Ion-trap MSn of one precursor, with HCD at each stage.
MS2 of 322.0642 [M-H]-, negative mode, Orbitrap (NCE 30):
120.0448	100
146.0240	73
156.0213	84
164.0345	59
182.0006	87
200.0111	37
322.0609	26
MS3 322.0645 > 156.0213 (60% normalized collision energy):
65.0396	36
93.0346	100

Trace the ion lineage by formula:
C16H14ClFNO3- -(C9H7FO2)-> C7H7ClNO-
{"formula": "C16H15ClFNO3", "name": "4-FLUOROPHENETHYL 4-CHLORO-3-HYDROXYBENZYLCARBAMATE", "smiles": "c1cc(CCOC(=O)NCc2ccc(Cl)c(O)c2)ccc1F"}
